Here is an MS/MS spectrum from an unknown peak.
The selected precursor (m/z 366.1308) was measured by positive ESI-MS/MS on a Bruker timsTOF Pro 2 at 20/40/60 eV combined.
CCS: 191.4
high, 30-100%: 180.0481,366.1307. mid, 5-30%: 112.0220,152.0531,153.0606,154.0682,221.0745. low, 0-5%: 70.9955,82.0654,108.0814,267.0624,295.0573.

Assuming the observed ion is [M+H]+, M is 366.1308 - 1.0073 = 365.1235 Da.
Of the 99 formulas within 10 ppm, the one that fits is C17H23N3O2S2 (+1.0 ppm, RDBE 8).
Interpretation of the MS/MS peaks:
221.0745 C11H13N2OS+, loss of C6H11NOS
180.0481 C9H10NOS+, loss of C8H14N2OS
153.0606 C8H11NS+, loss of C9H13N2O2S
152.0531 C8H10NS+, loss of C9H14N2O2S
112.0220 C5H6NS+, loss of C12H18N2O2S
Likely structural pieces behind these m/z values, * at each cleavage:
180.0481 *C(=O)c1sc(CC2CC2)nc1C
153.0606 *c1sc(CC2CC2)nc1C
152.0531 *c1sc(CC2CC2)nc1C
112.0220 *Cc1nc(C)c(*)s1
Taken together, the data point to Cc1nc(CC2CC2)sc1C(=O)N1CSCC1C(=O)N(C)C1CC1 (C17H23N3O2S2).
